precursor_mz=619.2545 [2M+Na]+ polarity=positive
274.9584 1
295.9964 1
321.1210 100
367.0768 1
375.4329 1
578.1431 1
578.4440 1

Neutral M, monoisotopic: 298.1317
Determine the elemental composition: C17H18N2O3
Instrument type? Bruker timsTOF Pro 2
CE: stepped 20/40/60 eV
Collision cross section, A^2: 244.7
